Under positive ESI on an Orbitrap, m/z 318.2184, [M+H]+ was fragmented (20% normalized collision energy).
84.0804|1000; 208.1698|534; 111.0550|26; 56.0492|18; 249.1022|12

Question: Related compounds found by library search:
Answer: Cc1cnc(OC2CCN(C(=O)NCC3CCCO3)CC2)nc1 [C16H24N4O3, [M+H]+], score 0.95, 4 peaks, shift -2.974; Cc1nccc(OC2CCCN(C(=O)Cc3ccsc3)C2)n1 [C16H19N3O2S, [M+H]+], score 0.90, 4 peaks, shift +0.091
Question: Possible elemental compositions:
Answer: C15H28FN3O3 (-1.1 ppm), C18H27N3O2 (+2.5 ppm), C16H32NO3P (-2.7 ppm), C17H32ClNO2 (-3.3 ppm); 6 CHNOPSFCl formulas within 5 ppm
Question: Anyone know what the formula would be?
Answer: C18H27N3O2
Question: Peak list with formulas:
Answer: 208.1698 C13H22NO+, 84.0804 C5H10N+
Question: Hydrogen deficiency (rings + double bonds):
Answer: 7
Question: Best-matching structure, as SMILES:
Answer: Cc1ccc(OC2CCN(C(=O)CCC3CCCC3)CC2)nn1
